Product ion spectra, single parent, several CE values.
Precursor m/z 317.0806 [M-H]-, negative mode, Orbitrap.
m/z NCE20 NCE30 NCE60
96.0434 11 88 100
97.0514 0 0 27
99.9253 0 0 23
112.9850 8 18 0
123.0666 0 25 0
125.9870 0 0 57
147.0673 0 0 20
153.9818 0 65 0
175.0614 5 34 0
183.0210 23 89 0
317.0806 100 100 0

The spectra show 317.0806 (C15H14ClN4O2-) as the strongest signal at low energy, with 96.0434 (C3H4N4-) taking its place at high energy.
MS2 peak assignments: 175.0614 C8H7N4O-, 147.0673 C7H7N4-, 97.0514 C3H5N4-, 96.0434 C3H4N4-. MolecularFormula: C15H15ClN4O2. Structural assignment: COc1ccc(-c2ccc(CNc3n[nH]c(C)n3)o2)cc1Cl.
